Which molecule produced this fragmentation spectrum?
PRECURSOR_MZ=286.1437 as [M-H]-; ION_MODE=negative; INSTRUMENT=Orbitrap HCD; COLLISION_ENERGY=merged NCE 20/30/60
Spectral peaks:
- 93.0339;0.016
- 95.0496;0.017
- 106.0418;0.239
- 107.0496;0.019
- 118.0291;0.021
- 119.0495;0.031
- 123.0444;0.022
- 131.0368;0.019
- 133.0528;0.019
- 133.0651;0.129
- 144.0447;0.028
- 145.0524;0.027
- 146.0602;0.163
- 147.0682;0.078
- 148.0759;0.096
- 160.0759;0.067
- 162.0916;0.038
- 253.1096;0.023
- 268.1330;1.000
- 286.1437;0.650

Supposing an [M-H]- ion, M works out to 286.1437 + 1.0073 = 287.1510 Da.
Candidates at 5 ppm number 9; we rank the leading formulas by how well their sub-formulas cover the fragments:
C17H21NO3 -4.1 ppm, 100%
C8H23FN5O3P -4.5 ppm, 92%
C7H19F2N7O3 -2.7 ppm, 91%
C11H22N5O2P -0.5 ppm, 49%
C10H18FN7O2 +1.3 ppm, 49%
Fragment-based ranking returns C17H21NO3; error = -4.1 ppm, RDBE = 8.
Formulas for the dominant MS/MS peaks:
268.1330 C17H18NO2-, loss of water (H2O)
148.0759 C9H10NO-, loss of C8H10O2
146.0602 C9H8NO-, loss of C8H12O2
133.0651 C9H9O-, loss of C8H11NO2
106.0418 C7H6O-, loss of C10H14NO2
Classification: Benzene and substituted derivatives / Phenethylamines
Name: ritodrine; Formula: C17H21NO3; SMILES: CC(NCCc1ccc(O)cc1)C(O)c1ccc(O)cc1
Some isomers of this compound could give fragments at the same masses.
